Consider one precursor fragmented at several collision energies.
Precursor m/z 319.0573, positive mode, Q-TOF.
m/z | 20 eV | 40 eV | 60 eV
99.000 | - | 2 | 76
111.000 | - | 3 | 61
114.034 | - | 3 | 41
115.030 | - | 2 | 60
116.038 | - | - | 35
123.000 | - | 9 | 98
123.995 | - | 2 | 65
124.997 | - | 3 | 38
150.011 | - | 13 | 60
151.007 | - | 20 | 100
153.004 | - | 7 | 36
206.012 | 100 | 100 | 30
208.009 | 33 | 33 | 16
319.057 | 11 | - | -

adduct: [M+H]+
formula: C12H10ClF3N4O
smiles: CN(CC(F)(F)F)C(=O)c1cnn(-c2cccc(Cl)c2)n1
